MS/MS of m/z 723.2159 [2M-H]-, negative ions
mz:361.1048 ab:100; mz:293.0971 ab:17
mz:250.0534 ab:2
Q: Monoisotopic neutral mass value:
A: 362.1112
Q: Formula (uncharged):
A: C15H20F2N2O4S
Q: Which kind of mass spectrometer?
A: Bruker timsTOF Pro 2
Q: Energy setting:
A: stepped 20/40/60 eV
Q: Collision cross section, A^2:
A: 245.6
